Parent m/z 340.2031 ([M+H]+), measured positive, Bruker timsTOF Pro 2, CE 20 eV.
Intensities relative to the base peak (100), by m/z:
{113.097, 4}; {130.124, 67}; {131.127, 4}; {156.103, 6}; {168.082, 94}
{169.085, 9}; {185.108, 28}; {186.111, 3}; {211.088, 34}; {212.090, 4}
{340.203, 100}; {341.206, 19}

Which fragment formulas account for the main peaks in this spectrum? 211.088 C13H11N2O+, 185.108 C12H13N2+, 168.082 C12H10N+, 156.103 C8H14NO2+, 130.124 C7H16NO+
How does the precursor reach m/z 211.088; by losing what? C7H15NO
What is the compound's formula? C20H25N3O2
Which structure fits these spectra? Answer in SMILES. O=C(NCCC1CCCCO1)NCc1ccc(-c2cccnc2)cc1
